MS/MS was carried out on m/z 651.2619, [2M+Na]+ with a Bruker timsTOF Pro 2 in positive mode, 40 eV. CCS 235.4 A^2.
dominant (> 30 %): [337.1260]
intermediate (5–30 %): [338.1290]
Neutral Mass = 314.1354
Formula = C14H17F3N4O
